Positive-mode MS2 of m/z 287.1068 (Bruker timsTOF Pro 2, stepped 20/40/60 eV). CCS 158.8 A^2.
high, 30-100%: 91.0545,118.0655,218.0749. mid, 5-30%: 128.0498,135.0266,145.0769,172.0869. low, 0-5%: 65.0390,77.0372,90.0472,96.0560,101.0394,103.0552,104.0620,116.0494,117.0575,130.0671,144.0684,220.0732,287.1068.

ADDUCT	[M+H]+
FORMULA	C13H14N6S
SMILES	Cc1nsc(NCc2ccc(Cn3cncn3)cc2)n1
